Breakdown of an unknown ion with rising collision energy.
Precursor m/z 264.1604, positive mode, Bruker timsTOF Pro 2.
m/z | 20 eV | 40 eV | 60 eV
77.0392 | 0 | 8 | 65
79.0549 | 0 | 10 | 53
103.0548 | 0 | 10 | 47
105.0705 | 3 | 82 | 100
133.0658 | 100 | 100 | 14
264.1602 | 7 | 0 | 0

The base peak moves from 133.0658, C9H9O+, at the lowest energy to 105.0705, C8H9+, at the highest.
Adduct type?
[M+H]+
Formula:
C15H21NO3
Structure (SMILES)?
COCC1CN(C(=O)c2ccc(C)c(C)c2)CCO1
